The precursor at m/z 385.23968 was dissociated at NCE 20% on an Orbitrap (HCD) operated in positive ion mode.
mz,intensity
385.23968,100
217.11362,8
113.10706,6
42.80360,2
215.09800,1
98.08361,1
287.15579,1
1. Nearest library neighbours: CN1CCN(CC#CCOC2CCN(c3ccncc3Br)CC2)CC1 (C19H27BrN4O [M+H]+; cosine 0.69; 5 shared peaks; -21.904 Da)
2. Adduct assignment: [M+H]+
3. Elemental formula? C22H29FN4O
4. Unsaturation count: 10
5. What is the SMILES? CN1CCN(CC#CCOC2CCN(Cc3ccc(C#N)cc3F)CC2)CC1
